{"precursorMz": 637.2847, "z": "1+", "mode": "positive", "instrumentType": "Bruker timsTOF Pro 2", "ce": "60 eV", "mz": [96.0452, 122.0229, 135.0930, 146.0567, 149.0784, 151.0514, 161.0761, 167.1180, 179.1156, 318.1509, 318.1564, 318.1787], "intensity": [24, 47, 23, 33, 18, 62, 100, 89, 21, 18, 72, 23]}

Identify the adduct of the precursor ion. [2M+H]+
Formula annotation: C17H19FN2O3
Major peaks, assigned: 167.1180 C9H15N2O+; 161.0761 C11H10F+; 122.0229 C6H4NO2+
Which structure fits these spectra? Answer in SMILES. O=C(NCc1ccoc1)NCC1CCOC1c1ccc(F)cc1
Any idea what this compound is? 3-{[(2R,3S)-2-(4-fluorophenyl)oxolan-3-yl]methyl}-1-[(furan-3-yl)methyl]urea
